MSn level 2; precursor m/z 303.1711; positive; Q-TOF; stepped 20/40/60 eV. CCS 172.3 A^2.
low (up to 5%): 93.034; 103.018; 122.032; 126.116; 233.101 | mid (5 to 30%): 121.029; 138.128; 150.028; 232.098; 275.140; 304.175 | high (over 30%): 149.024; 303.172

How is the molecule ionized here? [M+H]+. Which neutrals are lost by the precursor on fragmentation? C2H4 (ethylene) to 275.140, C4H9N (pyrrolidine) to 232.098. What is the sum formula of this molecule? C17H22N2O3. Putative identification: 3-{2'-methyl-[1,3'-bipyrrolidine]-1'-carbonyl}benzoic acid. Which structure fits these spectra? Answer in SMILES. CC1C(N2CCCC2)CCN1C(=O)c1cccc(C(=O)O)c1.
